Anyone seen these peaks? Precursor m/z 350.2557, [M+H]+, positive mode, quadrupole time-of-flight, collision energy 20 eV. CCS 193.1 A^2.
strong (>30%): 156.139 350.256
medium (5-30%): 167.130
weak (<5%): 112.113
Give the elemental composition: C18H31N5O2
Please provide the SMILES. C1(NC(C(=O)N2CCN(c3cnn(C)c3)CC2)C(C)C)CCOCC1
